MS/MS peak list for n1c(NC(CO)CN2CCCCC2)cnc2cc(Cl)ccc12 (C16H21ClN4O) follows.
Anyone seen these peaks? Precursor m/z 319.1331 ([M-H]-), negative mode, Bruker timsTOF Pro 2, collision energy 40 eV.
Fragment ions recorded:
strong (>30%): 177.0218 178.0180 204.0329
medium (5-30%): 191.0260 289.1184
weak (<5%): 157.0657 202.0191
Collision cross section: 179.4
